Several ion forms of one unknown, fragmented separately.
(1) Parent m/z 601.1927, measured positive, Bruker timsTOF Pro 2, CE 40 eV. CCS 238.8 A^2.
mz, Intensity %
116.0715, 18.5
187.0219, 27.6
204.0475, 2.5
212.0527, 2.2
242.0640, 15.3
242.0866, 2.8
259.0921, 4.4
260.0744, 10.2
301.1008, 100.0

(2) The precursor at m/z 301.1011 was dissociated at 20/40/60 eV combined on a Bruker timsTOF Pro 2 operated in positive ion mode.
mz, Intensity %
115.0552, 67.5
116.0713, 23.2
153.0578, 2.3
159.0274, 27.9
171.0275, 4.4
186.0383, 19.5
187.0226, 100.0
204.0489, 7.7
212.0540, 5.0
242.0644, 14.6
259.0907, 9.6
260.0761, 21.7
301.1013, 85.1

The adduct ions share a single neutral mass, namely 300.0927 from 601.1927 as [2M+H]+; 300.0938 from 301.1011 as [M+H]+.
formula: C16H16N2O2S
fragments: from the [M+H]+ precursor, 259.0907 C14H15N2OS+, 242.0644 C14H12NOS+, 187.0226 C11H7OS+, 186.0383 C11H8NS+, 159.0274 C10H7S+
smiles: N1(C(C)=O)CC(NC(=O)c2cscc2-c2ccccc2)C1
